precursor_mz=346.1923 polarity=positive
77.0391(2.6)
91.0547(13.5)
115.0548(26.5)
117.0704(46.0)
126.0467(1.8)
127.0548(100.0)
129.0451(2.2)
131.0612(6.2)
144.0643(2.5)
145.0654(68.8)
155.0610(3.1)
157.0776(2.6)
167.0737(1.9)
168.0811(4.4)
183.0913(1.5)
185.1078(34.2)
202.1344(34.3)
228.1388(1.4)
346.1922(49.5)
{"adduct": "[M+H]+", "neutral_mass": "345.1841", "formula": "C22H23N3O", "fragments": "145.0654 C10H9O+, 127.0548 C10H7+, 117.0704 C9H9+", "diagnostic_ions": "91.0547 = benzyl/tropylium; 77.0391 = phenyl", "groups": "amide, aniline nitrogen, nitrile, benzene ring, piperidine", "smiles": "N#Cc1ccccc1N1CCC(NC(=O)C2CC2c2ccccc2)CC1", "name": "N-[1-(2-cyanophenyl)piperidin-4-yl]-2-phenylcyclopropane-1-carboxamide", "instrument": "Bruker timsTOF Pro 2", "collision_energy": "20/40/60 eV combined", "ccs": "190.9"}
